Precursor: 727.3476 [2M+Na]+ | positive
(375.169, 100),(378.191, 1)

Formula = C21H24N2O3
Precursor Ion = C42H48N4NaO6+
Fragments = 375.169 C21H24N2NaO3+
Rdbe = 11
Instrument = Bruker timsTOF Pro 2
Collision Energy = 40 eV
Ccs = 263.4
